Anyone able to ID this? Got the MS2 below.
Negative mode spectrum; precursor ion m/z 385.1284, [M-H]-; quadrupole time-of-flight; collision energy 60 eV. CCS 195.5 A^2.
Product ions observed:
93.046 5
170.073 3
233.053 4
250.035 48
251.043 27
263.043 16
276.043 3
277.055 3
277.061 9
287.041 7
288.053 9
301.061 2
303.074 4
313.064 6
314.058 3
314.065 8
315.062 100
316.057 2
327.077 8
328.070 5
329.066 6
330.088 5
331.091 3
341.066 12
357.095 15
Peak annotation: 357.095 C18H12F3N4O-, 341.066 C17H8F3N4O-, 329.066 C16H8F3N4O-, 251.043 C12H6F3N2O-, 93.046 C5H5N2-
Determine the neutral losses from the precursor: C2H4 (ethylene) to 357.095
So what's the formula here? C20H17F3N4O
How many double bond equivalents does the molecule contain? 13
Which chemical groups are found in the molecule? benzene ring; pyrazole; pyrimidine; trifluoromethyl
Known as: 3-[(1-cyclobutyl-1H-pyrazol-5-yl)methylidene]-6-(trifluoromethyl)-1H,2H,3H,9H-pyrrolo[2,1-b]quinazolin-9-one
SMILES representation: O=c1c2ccc(C(F)(F)F)cc2nc2n1CCC2=Cc1ccnn1C1CCC1
